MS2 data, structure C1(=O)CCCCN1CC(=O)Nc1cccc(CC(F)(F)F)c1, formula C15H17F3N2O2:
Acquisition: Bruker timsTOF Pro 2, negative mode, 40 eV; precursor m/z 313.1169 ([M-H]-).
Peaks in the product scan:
high: m/z 174.0536 [C8H7F3N-]
mid: m/z 134.0407 [C8H5FN-], 154.0480, 180.0266 [C9H4F2NO-], 313.1190 [C15H16F3N2O2-]
low: m/z 98.0617 [C5H8NO-], 138.0568 [C7H8NO2-]
Collision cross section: 175.4
